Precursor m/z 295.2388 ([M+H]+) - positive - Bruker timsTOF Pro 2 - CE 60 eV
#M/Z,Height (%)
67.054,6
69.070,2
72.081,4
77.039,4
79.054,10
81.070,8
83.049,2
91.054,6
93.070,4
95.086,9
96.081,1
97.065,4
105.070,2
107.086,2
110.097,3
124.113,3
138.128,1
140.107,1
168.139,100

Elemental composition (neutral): C17H30N2O2
Which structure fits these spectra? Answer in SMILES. CC(C(=O)NC1CCCCC1)N1CCC2(CCOCC2)C1
Assigned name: N-cyclohexyl-2-{8-oxa-2-azaspiro[4.5]decan-2-yl}propanamide
